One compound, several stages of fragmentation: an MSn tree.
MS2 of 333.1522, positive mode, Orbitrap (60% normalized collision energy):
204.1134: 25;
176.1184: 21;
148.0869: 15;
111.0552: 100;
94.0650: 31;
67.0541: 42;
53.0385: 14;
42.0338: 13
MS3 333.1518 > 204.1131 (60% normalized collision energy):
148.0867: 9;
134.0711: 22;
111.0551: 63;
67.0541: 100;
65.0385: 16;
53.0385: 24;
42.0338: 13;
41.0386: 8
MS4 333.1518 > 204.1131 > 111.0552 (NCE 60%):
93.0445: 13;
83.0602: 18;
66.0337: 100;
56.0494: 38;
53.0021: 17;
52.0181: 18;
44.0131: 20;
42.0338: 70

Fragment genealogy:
C17H19F2N4O+ -(C6H5F2N)-> C11H14N3O+
- By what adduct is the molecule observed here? [M+H]+
- Give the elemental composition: C17H18F2N4O
- What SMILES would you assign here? Cc1ccc(N2CCCC(C(=O)Nc3ccc(F)cc3F)C2)nn1
